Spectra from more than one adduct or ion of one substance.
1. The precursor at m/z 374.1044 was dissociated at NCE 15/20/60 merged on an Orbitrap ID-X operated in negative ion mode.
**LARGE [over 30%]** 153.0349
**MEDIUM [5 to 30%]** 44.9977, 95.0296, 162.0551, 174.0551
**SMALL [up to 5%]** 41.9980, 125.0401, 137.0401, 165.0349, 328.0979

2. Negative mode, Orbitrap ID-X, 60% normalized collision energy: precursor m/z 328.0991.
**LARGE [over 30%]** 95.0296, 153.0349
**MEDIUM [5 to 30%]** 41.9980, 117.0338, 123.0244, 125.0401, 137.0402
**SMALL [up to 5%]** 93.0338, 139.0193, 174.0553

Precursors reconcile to 329.1062 from 374.1044 as [M+HCOO]-, 329.1064 from 328.0991 as [M-H]-.
Q: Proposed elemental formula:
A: C18H16FNO4
Q: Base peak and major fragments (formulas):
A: from the [M-H]- precursor, 139.0193 C10H3O-, 95.0296 C6H4F-, 41.9980 CNO-
Q: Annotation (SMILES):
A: O=C(Cc1ccccc1)NCC(=O)OCC(=O)c1ccc(F)cc1
